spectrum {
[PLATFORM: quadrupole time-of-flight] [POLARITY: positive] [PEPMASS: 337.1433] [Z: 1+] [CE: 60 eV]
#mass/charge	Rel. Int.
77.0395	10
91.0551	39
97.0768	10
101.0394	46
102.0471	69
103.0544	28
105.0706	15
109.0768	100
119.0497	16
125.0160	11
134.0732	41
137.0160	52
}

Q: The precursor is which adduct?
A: [M+H]+
Q: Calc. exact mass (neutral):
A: 336.1353
Q: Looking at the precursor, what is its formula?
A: C16H22ClN4O2+
Q: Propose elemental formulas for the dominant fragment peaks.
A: 137.0160 C8H6Cl+, 109.0768 C6H9N2+, 102.0471 C8H6+, 101.0394 C8H5+, 91.0551 C7H7+
Q: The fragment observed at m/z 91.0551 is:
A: C7H7+
Q: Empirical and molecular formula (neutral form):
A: C16H21ClN4O2
Q: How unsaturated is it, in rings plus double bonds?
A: 8
Q: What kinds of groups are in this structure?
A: methoxy, urea, benzene ring, pyrazole, aryl chloride
Q: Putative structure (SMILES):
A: COCC(NC(=O)NCCc1ccnn1C)c1ccc(Cl)cc1
